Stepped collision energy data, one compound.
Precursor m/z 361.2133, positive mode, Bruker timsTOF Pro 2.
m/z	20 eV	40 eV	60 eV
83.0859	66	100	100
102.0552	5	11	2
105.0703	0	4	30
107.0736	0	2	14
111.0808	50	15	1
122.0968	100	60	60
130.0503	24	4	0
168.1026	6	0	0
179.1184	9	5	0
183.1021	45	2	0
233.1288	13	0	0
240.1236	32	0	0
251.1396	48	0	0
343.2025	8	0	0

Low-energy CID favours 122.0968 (C8H12N+), whereas high-energy CID favours 83.0859 (C6H11+).
1. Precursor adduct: [M+H]+
2. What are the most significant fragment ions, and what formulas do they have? 251.1396 C13H19N2O3+, 240.1236 C12H18NO4+, 233.1288 C13H17N2O2+, 183.1021 C10H15O3+, 130.0503 C5H8NO3+, 122.0968 C8H12N+, 111.0808 C7H11O+, 107.0736 C7H9N+
3. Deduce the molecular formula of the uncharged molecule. C20H28N2O4
4. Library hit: 1-({[(2,6-dimethylphenyl)carbamoyl]methyl}carbamoyl)ethyl cyclohexanecarboxylate
5. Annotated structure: c1(C)cccc(C)c1NC(=O)CNC(=O)C(C)OC(=O)C1CCCCC1
